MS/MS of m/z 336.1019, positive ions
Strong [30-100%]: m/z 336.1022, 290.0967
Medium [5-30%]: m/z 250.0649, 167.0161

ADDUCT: [M+H]+
NEUTRAL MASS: 335.0940
CANDIDATE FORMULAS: C8H14F5N7S (-1.6 ppm), C15H17N3O4S (+1.9 ppm), C14H20Cl2FN3O (-6.3 ppm), C10H21ClF2N3O3P (-9.2 ppm); 76 CHNOPSFCl formulas within 10 ppm
FORMULA: C15H17N3O4S
FRAGMENTS: 290.0967 C14H16N3O2S+; 250.0649 C11H12N3O2S+; 167.0161 C8H7O2S+
SMILES: CC(C)(C(=O)O)n1cc(NC(=O)c2cc3c(s2)CCOC3)cn1
INSTRUMENT: Bruker timsTOF Pro 2
COLLISION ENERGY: 20 eV
CCS: 186.5
